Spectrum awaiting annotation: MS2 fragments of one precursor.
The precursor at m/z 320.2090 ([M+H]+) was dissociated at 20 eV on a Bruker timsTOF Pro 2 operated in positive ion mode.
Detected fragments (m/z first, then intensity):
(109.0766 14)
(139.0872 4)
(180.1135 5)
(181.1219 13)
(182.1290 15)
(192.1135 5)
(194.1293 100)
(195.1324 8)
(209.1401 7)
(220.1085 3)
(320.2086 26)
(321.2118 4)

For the [M+H]+ case the neutral comes to 320.2090 - 1.0073 = 319.2017 Da.
12 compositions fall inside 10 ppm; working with C16H25N5O2 (+2.8 ppm; RDBE 7).
Top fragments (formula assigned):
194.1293 C10H16N3O+, loss of C6H10N2O
192.1135 C10H14N3O+, loss of C6H12N2O
182.1290 C9H16N3O+, loss of C7H10N2O
180.1135 C9H14N3O+, loss of C7H12N2O
139.0872 C7H11N2O+, loss of C9H15N3O
109.0766 C6H9N2+, loss of C10H17N3O2
Compound: CCn1cc(C2CN(Cc3nc(CC(C)C)no3)CCO2)cn1; Formula: C16H25N5O2
